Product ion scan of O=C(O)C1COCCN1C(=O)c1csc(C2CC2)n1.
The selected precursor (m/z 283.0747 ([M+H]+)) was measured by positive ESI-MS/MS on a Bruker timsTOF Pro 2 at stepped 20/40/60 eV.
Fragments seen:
152.017 999 "C7H6NOS+"
237.070 302 "C11H13N2O2S+"
283.075 191 "C12H15N2O4S+"
124.022 173 "C6H6NS+"
97.011 152
86.060 133 "C4H8NO+"
170.027 84
